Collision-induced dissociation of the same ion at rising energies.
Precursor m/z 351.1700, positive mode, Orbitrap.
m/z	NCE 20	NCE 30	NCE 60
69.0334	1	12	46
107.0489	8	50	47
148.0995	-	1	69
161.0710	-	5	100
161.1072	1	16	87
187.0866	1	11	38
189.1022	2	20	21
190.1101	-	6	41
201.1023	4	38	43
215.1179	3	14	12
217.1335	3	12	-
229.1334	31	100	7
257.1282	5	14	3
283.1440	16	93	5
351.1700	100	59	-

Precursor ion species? [M+H]+. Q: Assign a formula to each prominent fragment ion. 283.1440 C17H19N2O2+; 257.1282 C15H17N2O2+; 229.1334 C14H17N2O+; 217.1335 C13H17N2O+; 215.1179 C13H15N2O+; 201.1023 C12H13N2O+; 190.1101 C11H14N2O+; 189.1022 C11H13N2O+. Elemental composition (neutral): C21H22N2O3. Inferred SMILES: O=C(COc1ccccc1)Nc1ccc2c(c1)N(C(=O)C1CC1)CCC2.
